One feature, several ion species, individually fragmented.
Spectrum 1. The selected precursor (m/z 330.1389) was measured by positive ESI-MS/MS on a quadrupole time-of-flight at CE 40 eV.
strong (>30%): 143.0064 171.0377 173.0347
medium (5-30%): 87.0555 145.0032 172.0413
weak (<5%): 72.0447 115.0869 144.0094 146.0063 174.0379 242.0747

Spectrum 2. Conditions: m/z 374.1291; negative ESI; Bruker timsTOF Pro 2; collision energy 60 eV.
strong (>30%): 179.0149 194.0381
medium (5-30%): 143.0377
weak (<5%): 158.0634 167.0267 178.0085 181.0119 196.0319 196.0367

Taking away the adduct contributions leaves 329.1316 from 330.1389 as [M+H]+; 329.1309 from 374.1291 as [M+HCOO]-.
- Provide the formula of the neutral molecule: C15H21ClFN3O2
- Write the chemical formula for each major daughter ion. from the [M+H]+ precursor, 171.0377 C9H9ClF+, 115.0869 C5H11N2O+, 87.0555 C3H7N2O+, 72.0447 C3H6NO+
- Which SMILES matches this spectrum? CN(C)C(=O)NCCNC(=O)C(C)(C)c1ccc(Cl)cc1F
- What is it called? 2-(4-chloro-2-fluorophenyl)-N-{2-[(dimethylcarbamoyl)amino]ethyl}-2-methylpropanamide
